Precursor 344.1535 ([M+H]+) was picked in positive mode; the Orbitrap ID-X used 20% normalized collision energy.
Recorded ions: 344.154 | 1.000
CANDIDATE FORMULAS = C17H21N5OS (-1.3 ppm), C17H27ClNO2P (-1.7 ppm), C11H24Cl2FN7 (+2.3 ppm); 22 CHNOPSFCl formulas within 5 ppm
FORMULA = C17H21N5OS
RDBE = 10
